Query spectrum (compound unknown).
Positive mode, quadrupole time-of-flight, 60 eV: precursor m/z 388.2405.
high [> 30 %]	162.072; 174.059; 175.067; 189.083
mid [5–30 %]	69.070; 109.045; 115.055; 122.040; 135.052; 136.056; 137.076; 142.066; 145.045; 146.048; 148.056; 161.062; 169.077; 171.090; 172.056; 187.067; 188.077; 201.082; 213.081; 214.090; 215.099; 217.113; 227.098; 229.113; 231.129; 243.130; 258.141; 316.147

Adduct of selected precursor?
[M+H]+
Molecular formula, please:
C22H30FN3O2
Translate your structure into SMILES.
COC(CC(C)C)C(=O)N1Cc2cnn(-c3ccccc3F)c2CC(C)(C)C1
